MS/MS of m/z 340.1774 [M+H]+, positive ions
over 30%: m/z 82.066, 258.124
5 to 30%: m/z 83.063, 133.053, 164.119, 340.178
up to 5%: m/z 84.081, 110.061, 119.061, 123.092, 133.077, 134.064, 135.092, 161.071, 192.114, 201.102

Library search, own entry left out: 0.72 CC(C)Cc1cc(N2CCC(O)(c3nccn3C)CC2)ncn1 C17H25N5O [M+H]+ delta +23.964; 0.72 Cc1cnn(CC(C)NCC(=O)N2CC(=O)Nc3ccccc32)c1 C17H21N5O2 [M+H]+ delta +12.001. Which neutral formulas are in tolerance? C10H23ClFN9O (+0.9 ppm), C18H21N5O2 (+1.8 ppm), C17H26ClN3O2 (-3.6 ppm), C12H26ClN5O4 (+8.2 ppm), C13H19F2N9 (-8.9 ppm); 33 CHNOPSFCl formulas within 10 ppm. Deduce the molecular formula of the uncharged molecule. C18H21N5O2. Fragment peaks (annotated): 258.124 C14H16N3O2+; 164.119 C9H14N3+; 133.077 C8H9N2+; 133.053 C6H5N4+; 110.061 C6H8NO+; 84.081 C5H10N+; 83.063 C4H7N2+; 82.066 C5H8N+. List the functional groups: amide; lactam; tertiary amine; benzene ring; pyrrolidine; imidazole. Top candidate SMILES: Cn1ccnc1C1CCCN1CC(=O)N1CC(=O)Nc2ccccc21. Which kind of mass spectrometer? Bruker timsTOF Pro 2. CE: stepped 20/40/60 eV. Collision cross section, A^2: 180.3.
